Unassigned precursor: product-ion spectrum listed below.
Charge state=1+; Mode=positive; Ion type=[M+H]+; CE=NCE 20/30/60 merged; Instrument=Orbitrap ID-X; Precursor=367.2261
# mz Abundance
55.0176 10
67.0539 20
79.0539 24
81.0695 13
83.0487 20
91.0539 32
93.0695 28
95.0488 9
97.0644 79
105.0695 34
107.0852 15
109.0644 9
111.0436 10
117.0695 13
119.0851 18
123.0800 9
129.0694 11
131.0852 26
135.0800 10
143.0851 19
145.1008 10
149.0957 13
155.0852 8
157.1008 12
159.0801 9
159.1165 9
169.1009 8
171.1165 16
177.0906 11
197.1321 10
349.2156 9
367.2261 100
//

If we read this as [M+H]+, the neutral should be 367.2261 - 1.0073 = 366.2188 Da.
For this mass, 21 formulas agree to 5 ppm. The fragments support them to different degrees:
C18H31N4O2P +1.0 ppm, 100%
C24H30O3 -1.8 ppm, 100%
C17H27FN6O2 +2.4 ppm, 98%
C17H30N6OS -3.7 ppm, 98%
Candidate C24H30O3 preferred (-1.8 ppm, RDBE 10); candidates such as C18H31N4O2P achieve the same coverage only with more heteroatom kinds.
Fragments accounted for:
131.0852 C10H11+, loss of C14H20O3
105.0695 C8H9+, loss of C16H22O3
97.0644 C6H9O+, loss of C18H22O2
93.0695 C7H9+, loss of C17H22O3
91.0539 C7H7+, loss of C17H24O3
What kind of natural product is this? Terpenoids > Steroids
Source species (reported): Macaca fascicularis
Here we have Drospirenone, C24H30O3, whose SMILES is CC12CCC(=O)C=C1C1CC1C1C2CCC2(C)C1C1CC1C21CCC(=O)O1.
